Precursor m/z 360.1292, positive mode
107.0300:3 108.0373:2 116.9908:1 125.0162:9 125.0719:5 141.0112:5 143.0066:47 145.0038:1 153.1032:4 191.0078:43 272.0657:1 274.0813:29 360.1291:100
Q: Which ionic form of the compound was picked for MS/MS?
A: [M+H]+
Q: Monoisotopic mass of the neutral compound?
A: 359.1212
Q: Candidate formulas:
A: C16H20ClF2N3O2 (+2.0 ppm), C15H20F2N3O3P (+2.5 ppm), C20H17N5S (+4.1 ppm), C9H14F5N9O (-6.2 ppm), C10H19F2N5O7 (-9.3 ppm); 80 CHNOPSFCl formulas within 10 ppm
Q: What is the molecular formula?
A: C16H20ClF2N3O2
Q: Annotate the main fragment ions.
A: 274.0813 C13H15ClF2NO+, 191.0078 C8H6ClF2O+
Q: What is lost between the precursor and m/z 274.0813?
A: C3H6N2O
Q: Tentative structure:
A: O=C1NCCN1C1CCN(Cc2cc(Cl)ccc2OC(F)F)CC1
Q: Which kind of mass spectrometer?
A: Bruker timsTOF Pro 2
Q: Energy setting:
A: stepped 20/40/60 eV
Q: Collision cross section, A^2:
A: 177.6
